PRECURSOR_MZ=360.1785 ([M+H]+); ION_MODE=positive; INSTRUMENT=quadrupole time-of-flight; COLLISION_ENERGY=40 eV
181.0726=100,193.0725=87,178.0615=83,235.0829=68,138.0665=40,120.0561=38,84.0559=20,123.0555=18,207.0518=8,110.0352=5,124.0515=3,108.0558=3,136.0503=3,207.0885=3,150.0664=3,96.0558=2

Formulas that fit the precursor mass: C16H21N7O3 (+1.8 ppm), C14H23F2N7S (+2.4 ppm), C16H21F4N5 (-5.8 ppm), C18H30ClNO2S (+7.4 ppm); 56 CHNOPSFCl formulas within 10 ppm. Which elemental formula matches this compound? C16H21N7O3. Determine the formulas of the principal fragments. 235.0829 C10H11N4O3+, 193.0725 C8H9N4O2+, 181.0726 C7H9N4O2+, 178.0615 C8H8N3O2+, 138.0665 C6H8N3O+. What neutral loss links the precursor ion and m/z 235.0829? C6H11N3. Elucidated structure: c1(=O)c2c(ncn2CCC(=O)Nc2ccnn2C(C)C)n(C)c(=O)n1C.
